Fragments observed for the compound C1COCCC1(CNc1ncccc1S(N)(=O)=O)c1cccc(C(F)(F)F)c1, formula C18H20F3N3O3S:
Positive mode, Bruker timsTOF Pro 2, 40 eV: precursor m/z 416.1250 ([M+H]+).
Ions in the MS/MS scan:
93.0452 = 14 C5H5N2+
153.0127 = 6
157.0074 = 19
159.0424 = 100 C8H6F3+
173.0580 = 13 C9H8F3+
174.0336 = 15
177.0516 = 14
185.0586 = 17
191.0674 = 8
197.0581 = 19 C11H8F3+
199.0739 = 37 C11H10F3+
211.0734 = 15 C12H10F3+
213.0894 = 22 C12H12F3+
225.0898 = 8
227.0684 = 9 C12H10F3O+
241.0841 = 29 C13H12F3O+
